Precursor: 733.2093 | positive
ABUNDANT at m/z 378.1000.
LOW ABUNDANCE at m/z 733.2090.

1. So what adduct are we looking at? [2M+Na]+
2. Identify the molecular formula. C17H17N5O2S
3. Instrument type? Bruker timsTOF Pro 2
4. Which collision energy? 20 eV
5. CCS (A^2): 266.5
